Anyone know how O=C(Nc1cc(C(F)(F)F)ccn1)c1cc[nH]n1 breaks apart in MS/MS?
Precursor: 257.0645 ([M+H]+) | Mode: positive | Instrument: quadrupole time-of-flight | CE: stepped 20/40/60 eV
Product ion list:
  (257.065, 37) "C10H8F3N4O+"
  (239.055, 22) "C10H6F3N4+"
  (164.033, 2)
  (163.049, 27) "C6H6F3N2+"
  (146.022, 26) "C6H3F3N+"
  (126.016, 10)
  (95.025, 100) "C4H3N2O+"
Ion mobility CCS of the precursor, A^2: 148.0
